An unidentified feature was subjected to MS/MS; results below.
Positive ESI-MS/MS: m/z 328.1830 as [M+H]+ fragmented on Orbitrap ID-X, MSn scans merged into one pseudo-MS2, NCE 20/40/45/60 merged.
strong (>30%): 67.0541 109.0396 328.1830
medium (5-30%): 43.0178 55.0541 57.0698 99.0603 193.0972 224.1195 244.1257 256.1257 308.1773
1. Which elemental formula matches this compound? C16H23F2N3O2
2. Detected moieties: amide, pyrazole
3. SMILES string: Cc1c(C(=O)NC2CCC(F)(F)CC2)cnn1C1CCOCC1
4. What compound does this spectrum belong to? N-(4,4-difluorocyclohexyl)-5-methyl-1-(oxan-4-yl)-1H-pyrazole-4-carboxamide
